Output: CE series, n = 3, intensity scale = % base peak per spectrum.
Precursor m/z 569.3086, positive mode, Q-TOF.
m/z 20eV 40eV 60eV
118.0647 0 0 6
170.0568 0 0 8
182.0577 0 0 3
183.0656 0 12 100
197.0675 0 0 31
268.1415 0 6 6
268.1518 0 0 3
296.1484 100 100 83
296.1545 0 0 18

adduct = [2M+Na]+
formula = C14H19N5O
smiles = n1nc(CN(C)C(=O)c2ccccc2)nn1CCCC
name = N-[(2-butyl-2H-1,2,3,4-tetrazol-5-yl)methyl]-N-methylbenzamide
